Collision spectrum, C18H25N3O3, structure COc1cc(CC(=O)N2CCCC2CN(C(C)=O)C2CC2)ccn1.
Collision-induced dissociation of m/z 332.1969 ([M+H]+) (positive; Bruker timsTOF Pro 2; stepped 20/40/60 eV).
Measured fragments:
332.197 = 3 | 183.149 = 73 | 165.139 = 9 | 150.055 = 100 | 135.032 = 8 | 126.092 = 63 | 118.029 = 16 | 107.037 = 2 | 91.018 = 3 | 90.034 = 9 | 84.081 = 19 | 79.042 = 2
